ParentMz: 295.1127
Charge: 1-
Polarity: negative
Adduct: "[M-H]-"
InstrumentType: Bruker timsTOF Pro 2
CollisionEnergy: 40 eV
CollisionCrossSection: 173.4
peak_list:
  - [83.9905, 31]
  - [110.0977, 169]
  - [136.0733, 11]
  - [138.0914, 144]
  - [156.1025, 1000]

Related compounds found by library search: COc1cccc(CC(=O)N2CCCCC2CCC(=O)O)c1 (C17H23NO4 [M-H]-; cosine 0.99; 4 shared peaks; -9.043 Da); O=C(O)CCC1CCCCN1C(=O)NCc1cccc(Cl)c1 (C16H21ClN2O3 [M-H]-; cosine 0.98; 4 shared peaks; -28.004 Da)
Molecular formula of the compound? C14H20N2O3S
Determine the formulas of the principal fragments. 156.1025 C8H14NO2-, 138.0914 C8H12NO-, 110.0977 C7H12N-
Please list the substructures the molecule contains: carboxylic acid, amide, piperidine, thiazole
Candidate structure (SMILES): O=C(O)CCC1CCCCN1C(=O)CCc1nccs1
Chemical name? 3-{1-[3-(1,3-thiazol-2-yl)propanoyl]piperidin-2-yl}propanoic acid
